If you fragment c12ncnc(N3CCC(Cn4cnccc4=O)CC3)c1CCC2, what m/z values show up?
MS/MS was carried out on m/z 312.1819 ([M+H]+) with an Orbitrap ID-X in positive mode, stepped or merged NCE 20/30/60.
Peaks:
│ mass │ rel_int │
│ 123.0235 │ 4 │
│ 136.0867 │ 4 │
│ 148.0867 │ 34 │
│ 162.1024 │ 14 │
│ 165.0707 │ 3 │
│ 188.1181 │ 5 │
│ 216.1495 │ 100 │
│ 312.1820 │ 47 │
